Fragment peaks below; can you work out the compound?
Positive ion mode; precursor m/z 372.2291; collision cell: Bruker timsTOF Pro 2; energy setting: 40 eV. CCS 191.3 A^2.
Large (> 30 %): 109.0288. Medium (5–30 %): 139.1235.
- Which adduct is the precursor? [M+H]+
- Monoisotopic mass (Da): 371.2209
- Precursor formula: C21H30N3O3+
- Assign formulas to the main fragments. 139.1235 C8H15N2+; 109.0288 C6H5O2+
- Calculated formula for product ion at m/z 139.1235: C8H15N2+
- Proposed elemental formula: C21H29N3O3
- Total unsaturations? 9
- Top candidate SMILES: Cc1occc1C(=O)N1CCCC(Cc2nc(C3CCCCCC3)no2)C1
- Annotated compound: 3-[(3-cycloheptyl-1,2,4-oxadiazol-5-yl)methyl]-1-(2-methylfuran-3-carbonyl)piperidine
